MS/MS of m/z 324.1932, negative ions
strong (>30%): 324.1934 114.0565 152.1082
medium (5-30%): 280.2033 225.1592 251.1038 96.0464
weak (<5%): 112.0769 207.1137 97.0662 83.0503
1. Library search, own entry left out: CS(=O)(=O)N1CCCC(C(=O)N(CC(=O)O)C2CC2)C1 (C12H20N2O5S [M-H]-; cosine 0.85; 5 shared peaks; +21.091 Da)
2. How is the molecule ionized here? [M-H]-
3. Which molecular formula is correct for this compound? C16H27N3O4
4. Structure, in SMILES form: C(C)N(CC)C(=O)N1CCCC(C(=O)N(CC(=O)O)C2CC2)C1
5. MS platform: Bruker timsTOF Pro 2
6. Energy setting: stepped 20/40/60 eV
7. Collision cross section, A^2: 178.3
